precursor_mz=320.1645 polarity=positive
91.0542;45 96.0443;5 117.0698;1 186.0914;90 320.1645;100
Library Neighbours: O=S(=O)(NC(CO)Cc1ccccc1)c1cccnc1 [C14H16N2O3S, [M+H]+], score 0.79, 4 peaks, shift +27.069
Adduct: [M+H]+
Formula: C21H21NO2
Diagnostic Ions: 91.0542 = benzyl/tropylium
Smiles: COc1cccc(C2CC3C(=O)C=CC2N3Cc2ccccc2)c1
Instrument: Orbitrap ID-X
Collision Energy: NCE 20
